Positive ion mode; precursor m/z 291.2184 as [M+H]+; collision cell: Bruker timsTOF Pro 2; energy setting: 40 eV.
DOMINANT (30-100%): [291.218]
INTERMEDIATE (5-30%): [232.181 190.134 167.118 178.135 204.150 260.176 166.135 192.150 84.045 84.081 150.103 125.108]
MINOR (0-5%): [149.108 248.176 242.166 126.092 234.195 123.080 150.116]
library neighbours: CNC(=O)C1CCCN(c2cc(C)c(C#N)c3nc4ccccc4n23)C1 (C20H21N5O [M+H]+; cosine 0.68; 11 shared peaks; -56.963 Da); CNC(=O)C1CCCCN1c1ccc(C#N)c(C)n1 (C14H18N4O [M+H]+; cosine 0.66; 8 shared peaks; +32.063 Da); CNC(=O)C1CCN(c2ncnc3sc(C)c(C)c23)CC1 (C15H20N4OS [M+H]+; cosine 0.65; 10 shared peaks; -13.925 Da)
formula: C16H26N4O
fragments: 260.176 C15H22N3O+; 232.181 C14H22N3+; 204.150 C12H18N3+; 192.150 C11H18N3+; 190.134 C11H16N3+; 178.135 C10H16N3+; 166.135 C9H16N3+; 84.045 C4H6NO+
groups: amide, piperidine, pyrimidine
smiles: CCCCc1nc(C)cc(N2CCCC(C(=O)NC)C2)n1
name: 1-(2-butyl-6-methylpyrimidin-4-yl)-N-methylpiperidine-3-carboxamide
